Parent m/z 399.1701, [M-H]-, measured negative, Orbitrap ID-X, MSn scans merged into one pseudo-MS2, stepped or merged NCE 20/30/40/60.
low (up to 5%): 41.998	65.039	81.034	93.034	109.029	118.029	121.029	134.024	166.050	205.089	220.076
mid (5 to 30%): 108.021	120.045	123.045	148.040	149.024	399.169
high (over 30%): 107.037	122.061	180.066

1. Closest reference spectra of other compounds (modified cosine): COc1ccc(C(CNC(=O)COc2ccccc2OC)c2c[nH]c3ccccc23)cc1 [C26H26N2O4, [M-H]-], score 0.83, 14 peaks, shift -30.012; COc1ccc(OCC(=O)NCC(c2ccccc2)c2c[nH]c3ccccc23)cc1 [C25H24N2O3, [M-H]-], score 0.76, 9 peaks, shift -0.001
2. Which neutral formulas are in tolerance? C12H26ClF5N6O (-0.8 ppm), C25H27ClF2 (+1.1 ppm), C25H24N2O3 (-3.3 ppm), C16H26FN6O3P (-3.6 ppm), C15H27F3N4O3S (+4.4 ppm); 53 CHNOPSFCl formulas within 5 ppm
3. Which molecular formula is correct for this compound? C25H24N2O3
4. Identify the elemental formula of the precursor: C25H23N2O3-
5. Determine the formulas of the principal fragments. 180.066 C9H10NO3-; 149.024 C8H5O3-; 148.040 C8H6NO2-; 123.045 C7H7O2-; 122.061 C7H8NO-; 120.045 C7H6NO-; 108.021 C6H4O2-; 93.034 C6H5O-
6. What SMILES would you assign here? COc1ccccc1OCC(=O)NCC(c1ccccc1)c1c[nH]c2ccccc12
